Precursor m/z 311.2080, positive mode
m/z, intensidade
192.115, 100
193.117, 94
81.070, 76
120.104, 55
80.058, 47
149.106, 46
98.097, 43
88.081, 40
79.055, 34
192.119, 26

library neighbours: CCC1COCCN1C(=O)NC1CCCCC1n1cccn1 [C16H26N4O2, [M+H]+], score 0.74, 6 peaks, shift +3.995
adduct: [M+H]+
formula: C15H26N4O3
fragments: 192.115 C10H14N3O+; 149.106 C9H13N2+; 98.097 C6H12N+; 81.070 C6H9+; 79.055 C6H7+
groups: alcohol; methoxy; urea; pyrazole
smiles: COCCC(CO)NC(=O)NC1CCCCC1n1cccn1
instrument: Bruker timsTOF Pro 2
collision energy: 40 eV
ccs: 171.8
